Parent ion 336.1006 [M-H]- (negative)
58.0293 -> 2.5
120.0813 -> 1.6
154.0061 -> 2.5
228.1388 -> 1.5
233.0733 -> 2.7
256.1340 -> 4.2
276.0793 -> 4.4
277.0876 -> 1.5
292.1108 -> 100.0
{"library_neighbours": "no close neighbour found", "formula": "C17H20ClNO4", "rdbe": "8", "smiles": "COc1ccc(C(NC(=O)CC2=CCCCC2)C(=O)O)cc1Cl", "instrument": "Orbitrap ID-X", "collision_energy": "20% (normalized)"}
